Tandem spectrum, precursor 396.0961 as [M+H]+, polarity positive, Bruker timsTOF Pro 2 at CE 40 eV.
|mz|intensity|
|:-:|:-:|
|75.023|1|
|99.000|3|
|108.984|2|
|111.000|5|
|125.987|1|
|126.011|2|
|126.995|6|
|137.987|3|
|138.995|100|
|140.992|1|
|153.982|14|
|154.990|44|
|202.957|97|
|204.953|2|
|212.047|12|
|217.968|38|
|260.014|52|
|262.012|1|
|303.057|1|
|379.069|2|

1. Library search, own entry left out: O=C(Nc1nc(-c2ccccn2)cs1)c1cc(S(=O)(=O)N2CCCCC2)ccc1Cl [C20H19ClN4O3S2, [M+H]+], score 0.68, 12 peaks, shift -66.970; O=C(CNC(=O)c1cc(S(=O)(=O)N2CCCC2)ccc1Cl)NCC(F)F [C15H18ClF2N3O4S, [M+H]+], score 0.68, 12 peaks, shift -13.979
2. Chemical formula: C15H20ClF2N3O3S
3. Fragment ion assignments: 260.014 C10H11ClNO3S+, 217.968 C7H5ClNO3S+, 202.957 C7H4ClO3S+
4. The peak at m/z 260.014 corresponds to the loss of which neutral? C5H10F2N2
5. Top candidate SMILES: c1cc(S(=O)(=O)NC(C)C)cc(C(=O)N2CCNCC2C(F)F)c1Cl
6. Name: 4-chloro-3-[2-(difluoromethyl)piperazine-1-carbonyl]-N-(propan-2-yl)benzene-1-sulfonamide
